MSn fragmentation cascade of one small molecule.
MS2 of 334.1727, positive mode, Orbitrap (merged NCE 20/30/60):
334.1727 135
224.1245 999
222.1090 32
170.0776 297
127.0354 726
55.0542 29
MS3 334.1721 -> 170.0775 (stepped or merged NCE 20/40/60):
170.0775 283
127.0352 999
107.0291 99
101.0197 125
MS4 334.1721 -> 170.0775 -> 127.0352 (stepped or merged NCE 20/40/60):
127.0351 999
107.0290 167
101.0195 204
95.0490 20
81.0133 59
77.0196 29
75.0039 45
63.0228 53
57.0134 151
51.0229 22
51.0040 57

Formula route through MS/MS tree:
C18H22F2N3O+ -(C9H12N2O)-> C9H10F2N+ -(C2H5N)-> C7H5F2+
1. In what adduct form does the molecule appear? [M+H]+
2. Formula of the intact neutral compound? C18H21F2N3O
3. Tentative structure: Cc1cnc(OCC2CCCN(Cc3cc(F)cc(F)c3)C2)nc1
